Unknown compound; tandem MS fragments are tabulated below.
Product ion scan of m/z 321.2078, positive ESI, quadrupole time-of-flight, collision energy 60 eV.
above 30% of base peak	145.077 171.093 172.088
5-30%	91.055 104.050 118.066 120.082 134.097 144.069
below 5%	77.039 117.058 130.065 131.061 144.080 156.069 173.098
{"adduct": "[M+H]+", "precursor_ion": "C20H25N4+", "formula": "C20H24N4", "rdbe": "11", "groups": "secondary amine, aniline nitrogen, benzene ring, imidazole", "smiles": "CC(NCc1cccc(N(C)C)c1)c1ccc(-n2ccnc2)cc1"}
